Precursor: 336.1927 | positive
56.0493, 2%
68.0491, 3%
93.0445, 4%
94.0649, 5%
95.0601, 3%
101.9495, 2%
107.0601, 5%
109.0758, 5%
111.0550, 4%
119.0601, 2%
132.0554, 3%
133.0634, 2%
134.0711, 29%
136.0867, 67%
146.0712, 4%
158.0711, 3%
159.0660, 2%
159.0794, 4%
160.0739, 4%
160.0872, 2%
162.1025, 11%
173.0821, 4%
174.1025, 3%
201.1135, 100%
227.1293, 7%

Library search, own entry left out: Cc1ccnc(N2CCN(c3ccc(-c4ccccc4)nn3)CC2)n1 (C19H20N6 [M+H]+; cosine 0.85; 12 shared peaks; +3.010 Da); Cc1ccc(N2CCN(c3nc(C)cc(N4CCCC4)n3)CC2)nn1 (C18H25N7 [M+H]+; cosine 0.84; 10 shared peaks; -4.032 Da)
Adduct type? [M+H]+
Candidate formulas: C10H22F5N7 (-0.8 ppm), C18H21N7 (-1.3 ppm), C20H24F3N (-2.0 ppm), C16H30ClNO4 (-2.7 ppm), C15H22FN7O (-4.7 ppm); 12 CHNOPSFCl formulas within 5 ppm
Top-ranked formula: C18H21N7
Which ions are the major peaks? 227.1293 C13H15N4+; 201.1135 C11H13N4+; 162.1025 C9H12N3+; 136.0867 C7H10N3+; 134.0711 C7H8N3+
What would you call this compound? 2-(4-{2-cyclopropylpyrazolo[1,5-a]pyrazin-4-yl}piperazin-1-yl)-4-methylpyrimidine
Connectivity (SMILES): Cc1ccnc(N2CCN(c3nccn4nc(C5CC5)cc34)CC2)n1
Which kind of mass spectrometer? Orbitrap ID-X
CE: NCE 60
